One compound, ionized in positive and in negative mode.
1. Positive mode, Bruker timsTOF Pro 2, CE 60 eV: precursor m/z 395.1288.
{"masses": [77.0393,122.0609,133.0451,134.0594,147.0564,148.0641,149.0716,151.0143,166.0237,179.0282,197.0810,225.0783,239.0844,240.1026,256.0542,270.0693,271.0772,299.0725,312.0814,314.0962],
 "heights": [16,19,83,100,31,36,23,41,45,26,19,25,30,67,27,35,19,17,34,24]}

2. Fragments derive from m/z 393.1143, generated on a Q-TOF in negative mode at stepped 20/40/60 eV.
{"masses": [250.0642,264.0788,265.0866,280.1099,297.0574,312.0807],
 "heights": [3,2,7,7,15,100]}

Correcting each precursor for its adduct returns 394.1215 from 395.1288 as [M+H]+, 394.1216 from 393.1143 as [M-H]-.
{"formula": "C19H18N6O2S", "fragments": "from the [M+H]+ precursor, 314.0962 C16H16N3O2S+, 312.0814 C16H14N3O2S+, 271.0772 C12H11N6S+, 270.0693 C14H12N3OS+, 77.0393 C6H5+", "name": "3,4-bis(4-methoxyphenyl)-5-{[(1H-1,2,3-triazol-4-yl)methyl]sulfanyl}-4H-1,2,4-triazole", "smiles": "COc1ccc(-c2nnc(SCc3c[nH]nn3)n2-c2ccc(OC)cc2)cc1"}
